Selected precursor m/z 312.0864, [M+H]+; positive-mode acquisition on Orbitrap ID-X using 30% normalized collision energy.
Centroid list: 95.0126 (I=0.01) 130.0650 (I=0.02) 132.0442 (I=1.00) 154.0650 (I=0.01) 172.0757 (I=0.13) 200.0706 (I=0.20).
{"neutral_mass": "311.0794", "precursor_ion": "C17H14NO5+", "fragments": "200.0706 C12H10NO2+; 172.0757 C11H10NO+; 132.0442 C8H6NO+", "formula": "C17H13NO5", "rdbe": "12", "groups": "ester; amide; benzene ring; furan", "smiles": "O=C(Nc1ccccc1COC(=O)c1ccco1)c1ccco1", "name": "2-(2-furoylamino)benzyl 2-furoate"}
